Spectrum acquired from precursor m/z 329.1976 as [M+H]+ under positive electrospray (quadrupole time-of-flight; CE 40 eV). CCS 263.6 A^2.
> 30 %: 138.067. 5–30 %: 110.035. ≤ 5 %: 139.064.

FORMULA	C18H24N4O2
PRECURSOR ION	C18H25N4O2+
SMILES	CCn1nc(C)c(C(=O)N2CC(c3ccccc3)OCC2(C)C)n1
NAME	4-(2-ethyl-5-methyl-2H-1,2,3-triazole-4-carbonyl)-5,5-dimethyl-2-phenylmorpholine
